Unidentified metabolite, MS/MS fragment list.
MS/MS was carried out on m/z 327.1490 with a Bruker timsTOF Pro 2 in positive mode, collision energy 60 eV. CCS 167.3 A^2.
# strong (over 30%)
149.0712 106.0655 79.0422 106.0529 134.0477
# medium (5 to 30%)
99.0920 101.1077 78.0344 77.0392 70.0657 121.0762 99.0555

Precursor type [M+H]+; M(neutral) = 327.1490 - 1.0073 = 326.1417 Da.
Formula: C14H22N4O3S, +1.4 ppm, RDBE 6 (one of 44 candidates at 10 ppm).
My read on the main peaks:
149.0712 C8H9N2O+, loss of C6H14N2O2S
134.0477 C7H6N2O+, loss of C7H17N2O2S
106.0655 C7H8N+, loss of C7H15N3O3S
106.0529 C6H6N2+, loss of C8H17N2O3S
101.1077 C5H13N2+, loss of C9H10N2O3S
99.0920 C5H11N2+, loss of C9H12N2O3S
79.0422 C5H5N+, loss of C9H18N3O3S
78.0344 C5H4N+, loss of C9H19N3O3S
77.0392 C6H5+, loss of C8H18N4O3S
Fragments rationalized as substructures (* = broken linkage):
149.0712 *C(=O)NC(C)c1cccnc1
134.0477 *C(=O)NC(*)c1cccnc1
106.0655 *C(C)c1cccnc1
106.0529 *NC(*)c1cccnc1
Which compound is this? 4-methanesulfonyl-N-[1-(pyridin-3-yl)ethyl]-1,4-diazepane-1-carboxamide, C14H22N4O3S, SMILES n1cccc(C(C)NC(=O)N2CCCN(S(C)(=O)=O)CC2)c1.
